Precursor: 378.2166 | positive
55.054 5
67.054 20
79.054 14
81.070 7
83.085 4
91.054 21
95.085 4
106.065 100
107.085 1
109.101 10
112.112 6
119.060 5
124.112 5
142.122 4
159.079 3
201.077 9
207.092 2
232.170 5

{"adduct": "[M+H]+", "formula": "C23H27N3O2", "precursor_ion": "C23H28N3O2+", "groups": "amide; alcohol; benzene ring; imidazole", "smiles": "C1CCCC(CO)C(NC(=O)C(c2ccccc2)n2cnc3ccccc32)C1", "instrument": "Orbitrap ID-X", "collision_energy": "60% (normalized)"}
